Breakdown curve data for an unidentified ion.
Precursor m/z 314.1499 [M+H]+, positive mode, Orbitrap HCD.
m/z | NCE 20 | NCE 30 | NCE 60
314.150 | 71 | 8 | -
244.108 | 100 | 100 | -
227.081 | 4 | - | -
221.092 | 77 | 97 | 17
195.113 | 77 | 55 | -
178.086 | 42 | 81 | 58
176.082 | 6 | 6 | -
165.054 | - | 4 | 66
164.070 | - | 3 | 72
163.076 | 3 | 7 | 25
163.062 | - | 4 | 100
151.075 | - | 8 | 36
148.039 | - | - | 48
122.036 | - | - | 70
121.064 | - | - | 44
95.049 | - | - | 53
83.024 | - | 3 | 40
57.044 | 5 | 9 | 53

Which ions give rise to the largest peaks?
221.092 C11H13N2O3+, 195.113 C10H15N2O2+, 178.086 C10H12NO2+, 164.070 C9H10NO2+, 163.062 C9H9NO2+, 121.064 C8H9O+, 95.049 C6H7O+, 83.024 C3H3N2O+
Best-fit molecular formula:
C17H19N3O3
Which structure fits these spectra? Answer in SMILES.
COc1ccc(C(C)=NNC(=O)Nc2ccccc2)c(OC)c1
